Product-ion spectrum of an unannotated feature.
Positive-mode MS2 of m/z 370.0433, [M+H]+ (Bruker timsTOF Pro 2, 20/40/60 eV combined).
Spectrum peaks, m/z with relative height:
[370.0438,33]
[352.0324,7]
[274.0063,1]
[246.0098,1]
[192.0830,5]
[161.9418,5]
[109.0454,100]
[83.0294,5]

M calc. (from [M+H]+): 370.0433 - 1.0073 = 369.0360 Da
Elemental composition C15H13ClFN3O3S (+2.7 ppm, RDBE 10), picked from 160 formulas within 10 ppm.
Explained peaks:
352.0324 C15H12ClFN3O2S+, loss of water (H2O)
109.0454 C7H6F+, loss of C8H8ClN3O3S; fluorobenzyl
Putative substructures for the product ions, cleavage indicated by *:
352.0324 *c1nsc(C(=O)NC2CCN(Cc3ccc(F)cc3)C2=O)c1Cl
109.0454 *Cc1ccc(F)cc1
Match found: C15H13ClFN3O3S / O=C(NC1CCN(Cc2ccc(F)cc2)C1=O)c1snc(O)c1Cl
